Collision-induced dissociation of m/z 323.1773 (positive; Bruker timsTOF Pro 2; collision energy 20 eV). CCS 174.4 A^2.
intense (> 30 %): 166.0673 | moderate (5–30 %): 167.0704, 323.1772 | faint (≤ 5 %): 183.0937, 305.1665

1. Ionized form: [M+H]+
2. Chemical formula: C17H23FN2O3
3. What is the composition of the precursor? C17H24FN2O3+
4. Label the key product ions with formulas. 183.0937 C9H12FN2O+, 166.0673 C9H9FNO+
5. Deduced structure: CN(C)c1ccc(C(=O)NC2(CC(=O)O)CCCCC2)c(F)c1
